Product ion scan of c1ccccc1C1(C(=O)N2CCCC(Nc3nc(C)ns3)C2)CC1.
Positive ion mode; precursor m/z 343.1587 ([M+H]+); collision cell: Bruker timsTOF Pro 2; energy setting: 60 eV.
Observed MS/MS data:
{mass_to_charge=115.055; intensity=100; ann=C9H7+ | mass_to_charge=117.071; intensity=91; ann=C9H9+ | mass_to_charge=91.055; intensity=51; ann=C7H7+}
